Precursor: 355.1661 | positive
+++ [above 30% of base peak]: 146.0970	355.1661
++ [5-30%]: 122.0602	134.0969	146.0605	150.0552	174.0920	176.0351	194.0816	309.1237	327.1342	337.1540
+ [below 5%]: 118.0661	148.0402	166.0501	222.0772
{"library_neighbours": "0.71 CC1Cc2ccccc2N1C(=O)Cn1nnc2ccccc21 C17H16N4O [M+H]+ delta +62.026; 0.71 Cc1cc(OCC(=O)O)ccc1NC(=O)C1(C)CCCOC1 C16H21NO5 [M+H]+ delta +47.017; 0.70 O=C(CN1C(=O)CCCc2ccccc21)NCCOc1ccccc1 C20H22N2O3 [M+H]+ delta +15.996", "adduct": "[M+H]+", "candidate_formulas": "C20H28ClFS (+1.1 ppm), C20H22N2O4 (+2.4 ppm), C15H22F4N2O3 (+6.1 ppm), C11H21F3N8S (+7.4 ppm); 63 CHNOPSFCl formulas within 10 ppm", "formula": "C20H22N2O4", "fragments": "309.1237 C18H17N2O3+; 174.0920 C11H12NO+; 146.0970 C10H12N+", "smiles": "CCOC(=O)Nc1cccc(OCC(=O)N2CCCc3ccccc32)c1", "instrument": "Bruker timsTOF Pro 2", "collision_energy": "20 eV", "ccs": "182.9"}
